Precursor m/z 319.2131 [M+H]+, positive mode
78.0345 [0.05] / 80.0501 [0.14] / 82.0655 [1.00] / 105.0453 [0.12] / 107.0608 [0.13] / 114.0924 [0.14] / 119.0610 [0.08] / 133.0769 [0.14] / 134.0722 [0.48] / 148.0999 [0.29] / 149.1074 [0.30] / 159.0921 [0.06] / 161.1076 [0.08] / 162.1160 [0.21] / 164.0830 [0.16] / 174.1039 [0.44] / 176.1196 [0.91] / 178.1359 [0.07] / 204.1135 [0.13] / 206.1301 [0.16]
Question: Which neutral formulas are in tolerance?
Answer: C17H26N4O2 (+0.8 ppm), C15H31N2O3P (-4.4 ppm), C15H25F3N4 (+8.5 ppm); 14 CHNOPSFCl formulas within 10 ppm
Question: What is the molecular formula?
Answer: C17H26N4O2
Question: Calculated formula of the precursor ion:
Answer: C17H27N4O2+
Question: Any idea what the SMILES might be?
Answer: COC1CC(C(=O)NCc2ccnc(N3CCCC3)c2)N(C)C1
Question: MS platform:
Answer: Bruker timsTOF Pro 2
Question: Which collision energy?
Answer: 60 eV
Question: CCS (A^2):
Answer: 179.0
